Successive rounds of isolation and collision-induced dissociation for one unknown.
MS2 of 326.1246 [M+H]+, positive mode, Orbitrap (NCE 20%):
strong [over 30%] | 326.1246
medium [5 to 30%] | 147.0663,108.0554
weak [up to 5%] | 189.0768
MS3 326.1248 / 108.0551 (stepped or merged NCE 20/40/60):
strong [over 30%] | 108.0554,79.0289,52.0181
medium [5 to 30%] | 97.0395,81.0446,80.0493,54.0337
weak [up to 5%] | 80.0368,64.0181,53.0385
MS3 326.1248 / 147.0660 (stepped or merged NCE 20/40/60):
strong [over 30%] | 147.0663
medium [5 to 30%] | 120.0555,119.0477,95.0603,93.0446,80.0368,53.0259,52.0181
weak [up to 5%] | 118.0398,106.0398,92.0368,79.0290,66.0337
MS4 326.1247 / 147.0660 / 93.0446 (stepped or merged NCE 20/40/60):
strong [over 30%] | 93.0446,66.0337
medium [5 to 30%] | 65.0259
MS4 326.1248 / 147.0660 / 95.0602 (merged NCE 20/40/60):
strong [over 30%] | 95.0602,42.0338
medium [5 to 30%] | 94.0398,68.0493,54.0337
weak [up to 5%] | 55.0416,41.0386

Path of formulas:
C16H16N5O3+, minus C9H9NO3 gives C7H7N4+, minus C2H2N2 gives C5H5N2+
C16H16N5O3+, minus C9H9NO3 gives C7H7N4+, minus C2N2 gives C5H7N2+
formula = C16H15N5O3
smiles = O=C(CCNc1cnc2cnccn12)Nc1ccc2c(c1)OCO2
name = N-(2H-1,3-BENZODIOXOL-5-YL)-3-({IMIDAZO[1,2-A]PYRAZIN-3-YL}AMINO)PROPANAMIDE
